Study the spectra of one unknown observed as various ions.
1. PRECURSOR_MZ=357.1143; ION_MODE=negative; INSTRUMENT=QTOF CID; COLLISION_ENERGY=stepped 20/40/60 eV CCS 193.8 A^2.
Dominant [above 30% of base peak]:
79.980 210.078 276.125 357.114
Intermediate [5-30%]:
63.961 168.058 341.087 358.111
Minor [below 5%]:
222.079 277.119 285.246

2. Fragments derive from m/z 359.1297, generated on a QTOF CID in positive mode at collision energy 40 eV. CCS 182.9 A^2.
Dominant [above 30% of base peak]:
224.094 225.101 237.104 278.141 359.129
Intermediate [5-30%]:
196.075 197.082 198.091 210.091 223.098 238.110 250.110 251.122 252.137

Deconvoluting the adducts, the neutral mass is 358.1216 from 357.1143 as [M-H]-, 358.1224 from 359.1297 as [M+H]+.
Formula	C16H18N6O2S
Fragments	from the [M+H]+ precursor, 278.141 C16H16N5+, 250.110 C14H12N5+, 238.110 C13H12N5+, 224.094 C12H10N5+, 223.098 C13H11N4+
Smiles	NS(=O)(=O)C1CCN(c2cc(-c3ccccc3)nc3ncnn23)CC1
Name	1-{5-phenyl-[1,2,4]triazolo[1,5-a]pyrimidin-7-yl}piperidine-4-sulfonamide
